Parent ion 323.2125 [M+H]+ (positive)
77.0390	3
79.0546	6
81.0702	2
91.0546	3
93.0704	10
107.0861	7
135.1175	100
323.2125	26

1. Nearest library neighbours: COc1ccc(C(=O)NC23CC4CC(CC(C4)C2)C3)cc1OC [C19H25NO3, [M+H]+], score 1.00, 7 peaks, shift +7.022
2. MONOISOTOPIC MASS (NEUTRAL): 322.2045
3. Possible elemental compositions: C21H26N2O (+2.2 ppm), C20H31ClO (-3.5 ppm), C15H28F2N2O3 (-4.9 ppm), C14H23FN8 (+7.0 ppm), C14H31N2O4P (+9.6 ppm); 17 CHNOPSFCl formulas within 10 ppm
4. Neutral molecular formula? C21H26N2O
5. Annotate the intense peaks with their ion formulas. 135.1175 C10H15+, 107.0861 C8H11+, 93.0704 C7H9+
6. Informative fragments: 77.0390 = phenyl
7. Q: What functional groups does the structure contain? amide, benzene ring, indole
8. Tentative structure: C1C2CC3CC1CC(NC(=O)CCn1ccc4ccccc41)(C2)C3
9. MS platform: Bruker timsTOF Pro 2
10. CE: 20/40/60 eV combined
11. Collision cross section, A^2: 185.2
